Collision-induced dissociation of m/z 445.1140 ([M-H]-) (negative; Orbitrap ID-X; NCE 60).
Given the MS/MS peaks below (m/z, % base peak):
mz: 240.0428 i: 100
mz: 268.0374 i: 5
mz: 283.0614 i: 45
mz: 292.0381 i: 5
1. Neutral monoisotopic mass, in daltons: 446.1213
2. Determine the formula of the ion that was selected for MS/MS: C22H21O10-
3. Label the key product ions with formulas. 292.0381 C17H8O5-; 283.0614 C16H11O5-; 268.0374 C15H8O5-; 240.0428 C14H8O4-
4. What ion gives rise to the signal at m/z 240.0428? C14H8O4-
5. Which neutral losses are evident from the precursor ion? C6H10O5 (an anhydrohexose) to 283.0614
6. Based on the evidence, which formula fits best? C22H22O10
7. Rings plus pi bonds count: 12
8. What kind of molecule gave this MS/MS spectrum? Benzenoids > Anthracenes
9. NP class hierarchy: Polyketides; Polycyclic aromatic polyketides
10. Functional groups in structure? ketone; phenol; alcohol; methoxy; glycoside; benzene ring
11. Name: Rheochrysin
12. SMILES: c12cc(OC)cc(OC3OC(CO)C(O)C(O)C3O)c1C(=O)c1c(O)cc(C)cc1C2=O
